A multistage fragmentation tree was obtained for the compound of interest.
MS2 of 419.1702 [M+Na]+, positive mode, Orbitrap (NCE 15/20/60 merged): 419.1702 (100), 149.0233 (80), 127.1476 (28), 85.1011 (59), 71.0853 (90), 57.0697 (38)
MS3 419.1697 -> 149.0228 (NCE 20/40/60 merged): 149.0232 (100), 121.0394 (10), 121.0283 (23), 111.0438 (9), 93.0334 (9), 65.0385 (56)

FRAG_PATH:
C21H24N4NaO4+ -(C13H19N4NaO)-> C8H5O3+
Which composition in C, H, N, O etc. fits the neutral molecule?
C21H24N4O4
Can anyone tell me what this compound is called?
ETHYL 1-{2-[6-(5-METHYL-1,3,4-OXADIAZOL-2-YL)-1H-INDOL-1-YL]ACETYL}PIPERIDINE-3-CARBOXYLATE
Suggested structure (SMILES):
CCOC(=O)C1CCCN(C(=O)Cn2ccc3ccc(-c4nnc(C)o4)cc32)C1
